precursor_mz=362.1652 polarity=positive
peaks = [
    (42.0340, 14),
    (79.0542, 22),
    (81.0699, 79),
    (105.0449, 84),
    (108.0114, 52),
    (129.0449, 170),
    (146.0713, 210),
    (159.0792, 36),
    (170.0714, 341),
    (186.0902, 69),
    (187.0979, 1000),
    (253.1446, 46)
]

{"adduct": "[M+H]+", "neutral_mass": "361.1572", "formula": "C17H23N5O2S", "fragments": "187.0979 C10H11N4+; 170.0714 C10H8N3+; 146.0713 C8H8N3+; 129.0449 C8H5N2+; 105.0449 C6H5N2+", "smiles": "Cc1nc(NC2CCCC2CNS(C)(=O)=O)cc(-c2ccccn2)n1", "instrument": "Orbitrap ID-X", "collision_energy": "NCE 60%"}
